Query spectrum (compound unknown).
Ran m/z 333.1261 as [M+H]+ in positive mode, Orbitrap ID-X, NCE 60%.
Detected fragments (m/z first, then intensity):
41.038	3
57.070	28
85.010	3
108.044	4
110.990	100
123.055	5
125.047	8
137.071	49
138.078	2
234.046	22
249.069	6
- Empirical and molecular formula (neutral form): C17H20N2O3S
- Propose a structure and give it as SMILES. CCCCC(=O)Nc1ccc(NC(=O)c2cccs2)cc1OC
